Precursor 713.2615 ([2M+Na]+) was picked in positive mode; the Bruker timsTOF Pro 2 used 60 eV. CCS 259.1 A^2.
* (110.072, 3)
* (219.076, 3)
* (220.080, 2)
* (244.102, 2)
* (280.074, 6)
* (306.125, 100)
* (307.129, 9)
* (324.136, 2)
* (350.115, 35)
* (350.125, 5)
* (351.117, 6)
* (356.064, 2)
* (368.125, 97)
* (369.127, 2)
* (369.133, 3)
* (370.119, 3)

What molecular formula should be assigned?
C14H23N3O5S
Peak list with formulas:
350.115 C14H21N3NaO4S+
Annotated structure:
CCn1cc(S(=O)(=O)N2CCC(O)(C(C)(C)C(=O)O)CC2)cn1
